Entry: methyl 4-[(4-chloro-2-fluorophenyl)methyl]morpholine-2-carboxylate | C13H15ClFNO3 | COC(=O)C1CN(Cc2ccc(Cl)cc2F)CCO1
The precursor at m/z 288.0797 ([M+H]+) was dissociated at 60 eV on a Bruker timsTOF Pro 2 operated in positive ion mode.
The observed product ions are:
mz,intensity,formula
83.0300,6,
107.0297,30,C7H4F+
108.0372,20,C7H5F+
116.9907,12,
122.9999,3,C7H4Cl+
143.0063,100,C7H5ClF+
CCS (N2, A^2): 163.4
